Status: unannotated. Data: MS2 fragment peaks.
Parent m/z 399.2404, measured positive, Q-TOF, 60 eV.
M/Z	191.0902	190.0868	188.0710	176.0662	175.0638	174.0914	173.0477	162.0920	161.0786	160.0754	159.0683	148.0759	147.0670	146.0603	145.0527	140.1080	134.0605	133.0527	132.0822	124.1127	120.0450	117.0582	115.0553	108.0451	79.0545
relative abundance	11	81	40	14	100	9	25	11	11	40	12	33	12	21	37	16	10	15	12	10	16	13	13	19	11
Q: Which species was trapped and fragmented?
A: [M+H]+
Q: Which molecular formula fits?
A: C22H30N4O3
Q: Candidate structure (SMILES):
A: CCc1c(C(=O)N2CC3CCCC(C2)C3O)nnn1-c1ccc(OC(C)C)cc1
